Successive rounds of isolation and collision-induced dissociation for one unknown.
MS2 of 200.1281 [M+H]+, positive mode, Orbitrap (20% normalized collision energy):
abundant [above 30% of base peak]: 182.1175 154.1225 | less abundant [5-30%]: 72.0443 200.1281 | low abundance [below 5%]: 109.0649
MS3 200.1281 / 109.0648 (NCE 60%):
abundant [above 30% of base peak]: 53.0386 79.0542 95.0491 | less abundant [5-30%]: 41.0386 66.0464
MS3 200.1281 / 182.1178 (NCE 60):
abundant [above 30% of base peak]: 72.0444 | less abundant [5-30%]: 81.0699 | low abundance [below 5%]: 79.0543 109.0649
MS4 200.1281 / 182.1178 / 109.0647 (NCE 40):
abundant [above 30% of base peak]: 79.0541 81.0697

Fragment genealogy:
C10H18NO3+, minus C3H9NO2 gives C7H9O+
C10H18NO3+, minus H2O gives C10H16NO2+, minus C3H7NO gives C7H9O+
Which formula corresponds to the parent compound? C10H17NO3
2D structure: CN(C)C(=O)C1CCC(C(=O)O)CC1
Chemical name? 4-(dimethylcarbamoyl)cyclohexane-1-carboxylic acid
